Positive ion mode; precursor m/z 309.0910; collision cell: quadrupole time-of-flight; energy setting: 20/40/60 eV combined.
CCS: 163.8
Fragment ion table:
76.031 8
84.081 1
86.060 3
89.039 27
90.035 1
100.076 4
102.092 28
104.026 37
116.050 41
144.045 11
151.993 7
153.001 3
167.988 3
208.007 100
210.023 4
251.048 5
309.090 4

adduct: [M+H]+
formula: C14H16N2O4S
smiles: CC1COCCN1S(=O)(=O)c1ccccc1-c1ccno1
name: (3R)-3-methyl-4-[2-(1,2-oxazol-5-yl)benzenesulfonyl]morpholine
